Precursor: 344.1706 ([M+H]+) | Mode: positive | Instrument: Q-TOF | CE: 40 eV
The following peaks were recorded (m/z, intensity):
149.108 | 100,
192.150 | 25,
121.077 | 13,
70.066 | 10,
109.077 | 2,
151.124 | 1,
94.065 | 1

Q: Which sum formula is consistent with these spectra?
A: C15H20F3N5O
Q: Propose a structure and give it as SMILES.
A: CCn1cc(C2CCN(Cc3nc(CC(F)(F)F)no3)CC2)cn1
Q: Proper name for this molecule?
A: 4-(1-ethyl-1H-pyrazol-4-yl)-1-{[3-(2,2,2-trifluoroethyl)-1,2,4-oxadiazol-5-yl]methyl}piperidine
